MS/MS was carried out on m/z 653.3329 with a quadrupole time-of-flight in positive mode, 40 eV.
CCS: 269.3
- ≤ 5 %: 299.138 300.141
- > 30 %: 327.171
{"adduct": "[2M+H]+", "neutral_mass": "326.1630", "precursor_ion": "C38H45N4O6+", "fragments": "327.171 C19H23N2O3+", "formula": "C19H22N2O3", "rdbe": "10", "groups": "amide; methoxy; benzene ring; pyridine; pyrrolidine", "smiles": "CCOc1cc(C(=O)N2CCC(c3ccc(OC)cc3)C2)ccn1"}
